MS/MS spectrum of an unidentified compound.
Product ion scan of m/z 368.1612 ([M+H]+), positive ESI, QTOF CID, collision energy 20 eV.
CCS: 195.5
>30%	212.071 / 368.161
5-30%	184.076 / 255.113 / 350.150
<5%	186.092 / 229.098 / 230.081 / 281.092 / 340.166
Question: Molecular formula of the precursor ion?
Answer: C20H22N3O4+
Question: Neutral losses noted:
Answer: H2O (water) to 350.150; CO (carbon monoxide) to 340.166
Question: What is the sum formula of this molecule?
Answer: C20H21N3O4
Question: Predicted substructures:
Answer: amide; imide; benzene ring
Question: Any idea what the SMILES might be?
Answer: CC(C)N1C(=O)CC(NC(=O)c2nc(-c3ccccc3)oc2C2CC2)C1=O
